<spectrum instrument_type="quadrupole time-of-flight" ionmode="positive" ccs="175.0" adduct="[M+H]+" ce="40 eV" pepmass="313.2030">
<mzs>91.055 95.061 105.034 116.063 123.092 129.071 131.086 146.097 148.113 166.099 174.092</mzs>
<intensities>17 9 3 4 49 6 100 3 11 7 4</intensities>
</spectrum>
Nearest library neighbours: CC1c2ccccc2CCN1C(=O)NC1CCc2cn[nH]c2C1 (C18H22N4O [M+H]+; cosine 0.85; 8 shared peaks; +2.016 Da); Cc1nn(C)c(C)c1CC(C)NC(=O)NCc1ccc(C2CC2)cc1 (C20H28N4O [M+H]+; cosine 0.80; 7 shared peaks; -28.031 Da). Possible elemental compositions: C18H24N4O (+2.3 ppm), C14H29FO6 (+2.9 ppm), C18H32S2 (+3.8 ppm), C17H28O5 (+6.6 ppm), C15H30F2O2S (+7.3 ppm); 20 CHNOPSFCl formulas within 10 ppm. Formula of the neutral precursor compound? C18H24N4O. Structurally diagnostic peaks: 91.055 = benzyl/tropylium. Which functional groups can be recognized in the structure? urea; benzene ring; pyrrolidine; pyrazole. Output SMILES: Cc1cc(CC(C)NC(=O)N2CCCC2c2ccccc2)n[nH]1.
